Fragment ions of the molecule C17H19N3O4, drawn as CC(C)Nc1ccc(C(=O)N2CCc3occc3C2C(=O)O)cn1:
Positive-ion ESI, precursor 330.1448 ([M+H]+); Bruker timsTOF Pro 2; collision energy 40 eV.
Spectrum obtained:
> 30 %: [121.0401; 150.0666]
5–30 %: [122.0677; 123.0564; 139.0507; 192.1139; 216.0774]
≤ 5 %: [93.0451; 132.0557; 133.0400; 148.0512; 163.0871; 200.0715; 244.1089; 288.0985]
